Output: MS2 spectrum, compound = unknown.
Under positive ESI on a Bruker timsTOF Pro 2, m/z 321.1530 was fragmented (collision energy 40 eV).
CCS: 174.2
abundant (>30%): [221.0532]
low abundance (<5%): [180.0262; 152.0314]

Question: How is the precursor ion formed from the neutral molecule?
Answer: [M+H]+
Question: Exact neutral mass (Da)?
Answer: 320.1449
Question: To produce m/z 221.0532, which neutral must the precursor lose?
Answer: C5H12N2
Question: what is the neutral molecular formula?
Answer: C16H18F2N4O
Question: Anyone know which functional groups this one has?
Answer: amide; secondary amine; benzene ring; pyrrolidine; pyrazole; aryl fluoride
Question: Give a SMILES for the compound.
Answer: CN(C(=O)c1cn(C)nc1-c1ccc(F)cc1F)C1CCNC1
